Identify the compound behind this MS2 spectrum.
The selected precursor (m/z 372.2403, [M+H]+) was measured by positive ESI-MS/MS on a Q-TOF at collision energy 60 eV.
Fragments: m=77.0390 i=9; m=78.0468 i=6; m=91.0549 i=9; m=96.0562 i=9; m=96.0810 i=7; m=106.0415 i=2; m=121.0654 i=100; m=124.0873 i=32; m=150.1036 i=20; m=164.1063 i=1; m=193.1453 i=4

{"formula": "C20H29N5O2", "smiles": "CCn1cnnc1C1CCCN(CC(=O)N(C)Cc2ccc(OC)cc2)C1"}
